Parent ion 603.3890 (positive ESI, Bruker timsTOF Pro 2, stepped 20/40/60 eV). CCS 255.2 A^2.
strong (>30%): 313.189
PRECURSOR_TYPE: [2M+Na]+
Which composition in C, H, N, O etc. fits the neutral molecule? C17H26N2O2
Annotate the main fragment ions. 313.189 C17H26N2NaO2+
